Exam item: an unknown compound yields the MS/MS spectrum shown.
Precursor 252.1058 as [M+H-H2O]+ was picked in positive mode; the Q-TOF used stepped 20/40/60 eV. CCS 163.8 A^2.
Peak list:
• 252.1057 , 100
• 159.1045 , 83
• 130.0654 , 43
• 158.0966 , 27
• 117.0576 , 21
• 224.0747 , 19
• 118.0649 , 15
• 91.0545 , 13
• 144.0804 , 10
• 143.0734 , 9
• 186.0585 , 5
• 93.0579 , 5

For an [M+H-H2O]+ ion, the uncharged species has mass 252.1058 + 17.0033 = 269.1091 Da.
Of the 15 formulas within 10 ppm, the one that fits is C13H19NO3S (+1.9 ppm, RDBE 5).
How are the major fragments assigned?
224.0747 C11H14NO2S+, loss of ethylene (C2H4)
186.0585 C8H12NO2S+, loss of C5H6
159.1045 C11H13N+, loss of C2H5O2S
158.0966 C11H12N+, loss of C2H6O2S
144.0804 C10H10N+, loss of C3H8O2S
143.0734 C10H9N+, loss of C3H9O2S
130.0654 C9H8N+, loss of C4H10O2S
118.0649 C8H8N+, loss of C5H10O2S
117.0576 C8H7N+, loss of C5H11O2S
Bond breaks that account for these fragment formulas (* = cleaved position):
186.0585 *Nc1ccc(S(=O)(=O)CC)cc1
159.1045 *c1ccc(NC2CCCC2*)cc1
158.0966 *c1ccc(NC2CCCC2*)cc1
Everything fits CCS(=O)(=O)c1ccc(NC2CCCC2O)cc1, a C13H19NO3S molecule.
Stereochemical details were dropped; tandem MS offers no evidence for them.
